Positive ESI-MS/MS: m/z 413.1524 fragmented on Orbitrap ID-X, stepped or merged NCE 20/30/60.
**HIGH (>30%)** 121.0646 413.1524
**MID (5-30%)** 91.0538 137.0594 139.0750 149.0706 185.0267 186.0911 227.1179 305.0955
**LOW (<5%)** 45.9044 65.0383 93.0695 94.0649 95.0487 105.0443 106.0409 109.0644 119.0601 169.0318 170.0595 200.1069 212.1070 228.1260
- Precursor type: [M+H]+
- Monoisotopic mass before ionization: 412.1457
- Formula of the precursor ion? C22H25N2O4S+
- Can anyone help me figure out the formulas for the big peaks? 305.0955 C15H17N2O3S+, 227.1179 C14H15N2O+, 186.0911 C12H12NO+, 185.0267 C8H9O3S+, 121.0646 C8H9O+, 109.0644 C7H9O+, 95.0487 C6H7O+, 91.0538 C7H7+
- Which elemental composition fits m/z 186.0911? C12H12NO+
- Which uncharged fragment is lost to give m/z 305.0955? C7H8O
- Structurally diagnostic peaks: 91.0538 = benzyl/tropylium
- Formula: C22H24N2O4S
- How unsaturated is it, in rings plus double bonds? 12
- Which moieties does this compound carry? methoxy; sulfonamide; benzene ring
- Structure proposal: COc1ccc(C2c3cccn3CCN2S(=O)(=O)c2ccc(OC)c(C)c2)cc1
